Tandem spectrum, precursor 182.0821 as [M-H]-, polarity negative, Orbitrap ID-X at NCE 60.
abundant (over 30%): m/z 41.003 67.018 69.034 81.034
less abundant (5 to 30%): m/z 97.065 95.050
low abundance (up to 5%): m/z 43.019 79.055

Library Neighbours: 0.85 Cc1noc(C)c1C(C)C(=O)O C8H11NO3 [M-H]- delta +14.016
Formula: C9H13NO3
Precursor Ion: C9H12NO3-
Fragments: 95.050 C6H7O-; 81.034 C5H5O-; 69.034 C4H5O-; 67.018 C4H3O-; 41.003 C2HO-
Smiles: CCC(C(=O)O)c1c(C)noc1C
